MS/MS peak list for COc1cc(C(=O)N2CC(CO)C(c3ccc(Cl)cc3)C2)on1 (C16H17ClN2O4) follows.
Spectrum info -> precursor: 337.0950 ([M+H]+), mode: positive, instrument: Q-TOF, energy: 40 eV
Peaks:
115.055   6 "C9H7+"
116.062   6 "C9H8+"
125.016   32 "C7H6Cl+"
126.019   100 "C5H4NO3+"
129.070   6 "C10H9+"
130.078   10 "C10H10+"
141.070   11 "C11H9+"
142.078   27 "C11H10+"
149.016   3 "C9H6Cl+"
151.031   9 "C9H8Cl+"
165.047   6 "C10H10Cl+"
177.047   7 "C11H10Cl+"
